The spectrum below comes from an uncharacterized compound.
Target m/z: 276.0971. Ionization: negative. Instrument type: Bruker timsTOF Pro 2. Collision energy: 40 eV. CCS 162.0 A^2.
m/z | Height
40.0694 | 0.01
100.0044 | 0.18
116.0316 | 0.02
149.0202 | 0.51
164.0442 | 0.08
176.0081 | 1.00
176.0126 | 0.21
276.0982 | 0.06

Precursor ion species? [M-H]-. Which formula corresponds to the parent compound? C11H14F3N3O2. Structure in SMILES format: Cn1nc(NC(=O)CC2CCCO2)cc1C(F)(F)F. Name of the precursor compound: N-[1-methyl-5-(trifluoromethyl)-1H-pyrazol-3-yl]-2-(oxolan-2-yl)acetamide.
